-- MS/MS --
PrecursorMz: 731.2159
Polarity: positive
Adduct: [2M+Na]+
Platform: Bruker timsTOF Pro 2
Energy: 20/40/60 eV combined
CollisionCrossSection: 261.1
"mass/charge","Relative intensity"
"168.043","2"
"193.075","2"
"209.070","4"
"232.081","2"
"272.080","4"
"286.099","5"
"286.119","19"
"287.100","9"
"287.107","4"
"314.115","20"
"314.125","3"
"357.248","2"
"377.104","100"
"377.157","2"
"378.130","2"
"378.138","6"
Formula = C18H18N4O2S
Smiles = c1(NC(=O)c2cnn(-c3ccccn3)c2C)ccccc1CS(C)=O
